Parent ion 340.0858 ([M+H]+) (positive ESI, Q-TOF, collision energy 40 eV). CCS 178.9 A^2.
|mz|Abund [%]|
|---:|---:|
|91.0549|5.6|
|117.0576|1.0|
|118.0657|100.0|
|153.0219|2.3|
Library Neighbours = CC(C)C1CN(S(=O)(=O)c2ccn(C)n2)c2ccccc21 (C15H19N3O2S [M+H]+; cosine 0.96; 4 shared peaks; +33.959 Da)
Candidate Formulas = C18H14ClN3O2 (+3.2 ppm), C11H17NO11 (-4.8 ppm), C8H9F4N9O2 (-8.9 ppm); 88 CHNOPSFCl formulas within 10 ppm
Formula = C18H14ClN3O2
Rdbe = 13
Groups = amide, benzene ring, aryl chloride
Smiles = c12ccccc1N(C(C)=O)C(c1nc(-c3cccc(Cl)c3)no1)C2
